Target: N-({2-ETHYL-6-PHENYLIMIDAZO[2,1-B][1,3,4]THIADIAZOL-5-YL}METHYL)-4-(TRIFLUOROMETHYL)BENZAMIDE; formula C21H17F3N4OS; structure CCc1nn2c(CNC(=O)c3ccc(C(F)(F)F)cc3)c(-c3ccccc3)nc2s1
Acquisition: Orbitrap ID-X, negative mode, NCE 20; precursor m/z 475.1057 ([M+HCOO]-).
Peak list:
above 30% of base peak: 429.0986 [C21H16F3N4OS-]
5-30%: 44.9975, 57.9749, 374.0561, 175.0321
below 5%: 252.0374, 347.0450, 226.0343, 128.0276
